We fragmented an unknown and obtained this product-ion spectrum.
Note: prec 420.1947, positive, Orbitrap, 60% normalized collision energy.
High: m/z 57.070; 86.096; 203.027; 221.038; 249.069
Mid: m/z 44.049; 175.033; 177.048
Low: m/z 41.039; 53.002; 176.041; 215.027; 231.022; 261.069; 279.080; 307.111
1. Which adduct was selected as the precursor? [M+H]+
2. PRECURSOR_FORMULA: C21H30N3O4S+
3. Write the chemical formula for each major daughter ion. 249.069 C12H13N2O2S+, 221.038 C10H9N2O2S+, 203.027 C10H7N2OS+, 177.048 C9H9N2S+, 175.033 C9H7N2S+, 86.096 C5H12N+, 57.070 C4H9+, 44.049 C2H6N+
4. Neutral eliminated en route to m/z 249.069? C9H17NO2
5. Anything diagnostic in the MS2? 57.070 = butyl cation
6. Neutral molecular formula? C21H29N3O4S
7. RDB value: 9
8. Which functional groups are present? ester; amide; secondary amine; pyridine; thiophene
9. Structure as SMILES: CCOC(=O)c1sc2nc3c(cc2c1NC(=O)CNCC(C)C)COC(C)(C)C3
